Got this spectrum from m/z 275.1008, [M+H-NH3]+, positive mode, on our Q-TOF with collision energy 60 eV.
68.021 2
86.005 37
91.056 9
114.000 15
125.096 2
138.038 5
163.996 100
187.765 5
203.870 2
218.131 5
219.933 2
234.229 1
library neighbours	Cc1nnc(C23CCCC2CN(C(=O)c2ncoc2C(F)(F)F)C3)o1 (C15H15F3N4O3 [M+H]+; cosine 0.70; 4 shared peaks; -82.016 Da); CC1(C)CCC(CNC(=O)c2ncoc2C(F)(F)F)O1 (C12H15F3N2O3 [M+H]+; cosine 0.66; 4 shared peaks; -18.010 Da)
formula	C12H16F3N3O2
fragments	163.996 C5HF3NO2+
groups	amide, primary amine, trifluoromethyl
name	N-[(1-aminocyclohexyl)methyl]-5-(trifluoromethyl)-1,3-oxazole-4-carboxamide
smiles	NC1(CNC(=O)c2ncoc2C(F)(F)F)CCCCC1
